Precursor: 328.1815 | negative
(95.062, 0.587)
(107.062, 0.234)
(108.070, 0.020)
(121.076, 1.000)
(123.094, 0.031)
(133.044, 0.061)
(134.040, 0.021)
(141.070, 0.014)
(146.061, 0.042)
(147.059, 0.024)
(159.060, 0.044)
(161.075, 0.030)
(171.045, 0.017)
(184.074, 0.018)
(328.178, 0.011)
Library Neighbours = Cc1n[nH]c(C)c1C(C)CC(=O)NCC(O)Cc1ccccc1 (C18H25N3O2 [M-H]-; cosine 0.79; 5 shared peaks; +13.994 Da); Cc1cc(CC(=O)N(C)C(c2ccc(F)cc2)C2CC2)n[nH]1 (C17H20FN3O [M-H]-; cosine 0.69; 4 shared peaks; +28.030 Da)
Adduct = [M-H]-
Neutral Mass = 329.1903
Formula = C19H24FN3O
Fragments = 161.075 C11H10F-; 159.060 C11H8F-; 133.044 C9H6F-; 121.076 C7H9N2-; 107.062 C6H7N2-
Smiles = Cc1n[nH]c(C)c1C(C)C(=O)NCC1(Cc2ccc(F)cc2)CC1
Name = 2-(3,5-dimethyl-1H-pyrazol-4-yl)-N-({1-[(4-fluorophenyl)methyl]cyclopropyl}methyl)propanamide
Instrument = Bruker timsTOF Pro 2
Collision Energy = 60 eV
Ccs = 176.3
